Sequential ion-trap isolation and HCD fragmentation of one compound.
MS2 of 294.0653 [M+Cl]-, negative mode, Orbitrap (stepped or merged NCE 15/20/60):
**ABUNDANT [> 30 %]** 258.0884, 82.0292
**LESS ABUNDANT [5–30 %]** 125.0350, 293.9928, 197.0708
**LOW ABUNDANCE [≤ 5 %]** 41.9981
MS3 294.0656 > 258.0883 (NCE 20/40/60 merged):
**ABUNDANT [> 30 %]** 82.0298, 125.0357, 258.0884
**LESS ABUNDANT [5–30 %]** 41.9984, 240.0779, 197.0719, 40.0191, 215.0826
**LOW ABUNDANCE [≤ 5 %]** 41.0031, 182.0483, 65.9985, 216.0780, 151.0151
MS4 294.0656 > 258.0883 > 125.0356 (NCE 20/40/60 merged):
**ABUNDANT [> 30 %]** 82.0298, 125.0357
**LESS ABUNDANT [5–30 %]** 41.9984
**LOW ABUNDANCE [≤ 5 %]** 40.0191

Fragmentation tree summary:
C13H13ClN3O3- -(ClH)-> C13H12N3O3- -(C8H7NO)-> C5H5N2O2-
State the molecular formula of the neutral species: C13H13N3O3
Q: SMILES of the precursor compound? CC(=O)c1c(N)n(Cc2ccccc2)c(=O)[nH]c1=O
